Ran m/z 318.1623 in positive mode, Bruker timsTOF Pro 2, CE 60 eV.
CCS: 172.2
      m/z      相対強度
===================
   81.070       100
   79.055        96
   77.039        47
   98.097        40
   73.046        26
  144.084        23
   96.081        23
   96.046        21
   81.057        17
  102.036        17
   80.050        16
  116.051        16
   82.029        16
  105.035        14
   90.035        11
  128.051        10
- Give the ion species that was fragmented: [M+H]+
- Formula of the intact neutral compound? C17H20FN3O2
- SMILES: Cc1noc(-c2ccccc2)c1NC(=O)N1CCCC(C)(F)C1
